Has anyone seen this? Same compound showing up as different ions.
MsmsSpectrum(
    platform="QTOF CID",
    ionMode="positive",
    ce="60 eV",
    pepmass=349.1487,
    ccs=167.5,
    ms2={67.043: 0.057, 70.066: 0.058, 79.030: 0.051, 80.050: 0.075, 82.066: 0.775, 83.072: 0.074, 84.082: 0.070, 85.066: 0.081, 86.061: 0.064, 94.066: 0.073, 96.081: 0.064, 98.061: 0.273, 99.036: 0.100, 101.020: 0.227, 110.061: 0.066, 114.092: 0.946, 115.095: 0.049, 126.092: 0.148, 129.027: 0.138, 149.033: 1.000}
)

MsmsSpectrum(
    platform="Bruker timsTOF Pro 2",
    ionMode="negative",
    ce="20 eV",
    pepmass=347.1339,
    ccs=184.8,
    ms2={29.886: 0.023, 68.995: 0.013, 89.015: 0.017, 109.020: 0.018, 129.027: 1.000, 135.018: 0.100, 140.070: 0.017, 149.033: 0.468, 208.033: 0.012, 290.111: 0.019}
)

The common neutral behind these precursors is 348.1414 from 349.1487 as [M+H]+, 348.1412 from 347.1339 as [M-H]-.
1. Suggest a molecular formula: C14H19F3N4O3
2. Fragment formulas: from the [M-H]- precursor, 149.033 C5H4F3N2-, 135.018 C4H2F3N2-, 129.027 C5H3F2N2-
3. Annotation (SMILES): CNC(=O)C1(COC)CCCN1C(=O)Cn1ccc(C(F)(F)F)n1
